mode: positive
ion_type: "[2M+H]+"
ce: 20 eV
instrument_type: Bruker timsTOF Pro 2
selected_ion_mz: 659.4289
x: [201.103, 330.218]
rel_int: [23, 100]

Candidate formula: C19H27N3O2. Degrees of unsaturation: 8. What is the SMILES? C(NCC1CCC(C)(C)O1)c1c(C)n(C)n(-c2ccccc2)c1=O.
